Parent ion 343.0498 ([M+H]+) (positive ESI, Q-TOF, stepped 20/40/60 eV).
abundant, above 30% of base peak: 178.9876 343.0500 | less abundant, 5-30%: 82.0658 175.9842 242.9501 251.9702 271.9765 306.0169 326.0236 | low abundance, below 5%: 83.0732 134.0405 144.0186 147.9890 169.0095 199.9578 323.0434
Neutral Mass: 342.0417
Precursor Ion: C12H15ClF3N2O2S+
Neutral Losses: H3N (ammonia) to 326.0236
Formula: C12H14ClF3N2O2S
Rdbe: 5
Groups: primary amine, sulfonamide, benzene ring, pyrrolidine, trifluoromethyl, aryl chloride
Smiles: S(=O)(=O)(c1ccc(Cl)cc1C(F)(F)F)N1CCC(CN)C1
